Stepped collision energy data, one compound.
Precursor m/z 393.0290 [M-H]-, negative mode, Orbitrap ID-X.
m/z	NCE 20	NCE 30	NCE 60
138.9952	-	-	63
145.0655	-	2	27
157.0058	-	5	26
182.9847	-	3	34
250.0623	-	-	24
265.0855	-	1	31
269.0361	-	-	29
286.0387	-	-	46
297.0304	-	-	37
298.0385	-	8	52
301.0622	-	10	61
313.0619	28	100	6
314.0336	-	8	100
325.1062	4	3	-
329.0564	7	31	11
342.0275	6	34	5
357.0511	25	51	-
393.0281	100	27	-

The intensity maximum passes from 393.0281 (C19H15Cl2O5-) at low energy to 314.0336 (C17H11ClO4-) at high energy.
What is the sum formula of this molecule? C19H16Cl2O5. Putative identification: Ustin II. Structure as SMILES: CC=C(C)c1c(Cl)c(O)c(C)c2c1Oc1cc(O)c(Cl)c(C)c1C(=O)O2.
